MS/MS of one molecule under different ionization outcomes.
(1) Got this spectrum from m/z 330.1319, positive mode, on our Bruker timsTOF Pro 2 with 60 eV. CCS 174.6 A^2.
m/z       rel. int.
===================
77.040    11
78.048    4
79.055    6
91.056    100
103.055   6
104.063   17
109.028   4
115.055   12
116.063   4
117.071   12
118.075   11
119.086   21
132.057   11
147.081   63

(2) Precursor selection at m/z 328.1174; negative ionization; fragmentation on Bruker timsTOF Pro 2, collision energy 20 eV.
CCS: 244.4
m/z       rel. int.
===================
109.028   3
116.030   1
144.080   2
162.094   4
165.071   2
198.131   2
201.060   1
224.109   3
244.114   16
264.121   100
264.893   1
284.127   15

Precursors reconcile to 329.1246 from 330.1319 as [M+H]+, 329.1247 from 328.1174 as [M-H]-.
Give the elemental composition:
C16H18F3NO3
Identify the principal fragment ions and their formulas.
from the [M+H]+ precursor, 147.081 C10H11O+; 132.057 C9H8O+; 119.086 C9H11+; 79.055 C6H7+
Structure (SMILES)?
CC(C)c1ccc(C(=O)N2CCC(C(=O)O)(C(F)(F)F)C2)cc1
Known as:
1-[4-(propan-2-yl)benzoyl]-3-(trifluoromethyl)pyrrolidine-3-carboxylic acid
